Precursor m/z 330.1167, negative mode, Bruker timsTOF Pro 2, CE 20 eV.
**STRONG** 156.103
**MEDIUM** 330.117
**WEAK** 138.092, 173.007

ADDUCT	[M-H]-
FORMULA	C18H21NO3S
FRAGMENTS	156.103 C8H14NO2-
SMILES	C(=O)(O)CCC1CCCCN1C(=O)Cc1csc2ccccc12
